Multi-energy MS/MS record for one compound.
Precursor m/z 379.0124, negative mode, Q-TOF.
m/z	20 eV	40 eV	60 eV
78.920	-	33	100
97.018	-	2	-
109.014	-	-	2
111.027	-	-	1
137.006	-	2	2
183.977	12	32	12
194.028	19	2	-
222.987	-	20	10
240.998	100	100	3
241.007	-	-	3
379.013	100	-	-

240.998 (C9H10BrN2O-) rules the low-energy spectrum, and 78.920 (Br-) rules the high-energy one.
Identify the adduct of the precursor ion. [M-H]-
Which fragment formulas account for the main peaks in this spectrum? 240.998 C9H10BrN2O-; 222.987 C9H8BrN2-; 194.028 C9H8NO2S-; 183.977 C7H7BrN-; 78.920 Br-
State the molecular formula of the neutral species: C16H17BrN2O2S
Structure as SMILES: Cc1cc(Br)ccc1NC(=O)CNC(=O)CCc1ccsc1
